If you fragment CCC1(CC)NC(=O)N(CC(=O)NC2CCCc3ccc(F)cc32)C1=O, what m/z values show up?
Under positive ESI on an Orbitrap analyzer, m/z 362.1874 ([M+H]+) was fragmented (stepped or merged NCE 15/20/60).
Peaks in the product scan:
x=98.0962 y=11 = C6H12N+
x=109.0446 y=34 = C7H6F+
x=141.1021 y=24 = C7H13N2O+
x=149.0760 y=72 = C10H10F+
x=169.0972 y=18 = C8H13N2O2+
x=187.1077 y=17
x=197.0920 y=33 = C9H13N2O3+
x=214.1187 y=100 = C9H16N3O3+
